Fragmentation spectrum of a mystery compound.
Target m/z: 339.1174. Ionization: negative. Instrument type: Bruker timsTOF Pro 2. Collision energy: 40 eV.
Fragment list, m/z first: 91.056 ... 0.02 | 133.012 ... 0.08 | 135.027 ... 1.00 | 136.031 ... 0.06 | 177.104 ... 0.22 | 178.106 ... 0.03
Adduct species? [M-H]-. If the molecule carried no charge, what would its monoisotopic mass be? 340.1245. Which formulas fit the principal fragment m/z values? 177.104 C10H13N2O-; 135.027 C8H7S-; 133.012 C8H5S-. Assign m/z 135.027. C8H7S-. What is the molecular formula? C19H20N2O2S. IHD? 11. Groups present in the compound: amide, thioether, benzene ring. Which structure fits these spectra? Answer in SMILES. c1ccc(C)cc1C(=O)NCCNC(=O)C1CSc2ccccc21. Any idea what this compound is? N-{2-[(2,3-dihydro-1-benzothiophen-3-yl)formamido]ethyl}-3-methylbenzamide.
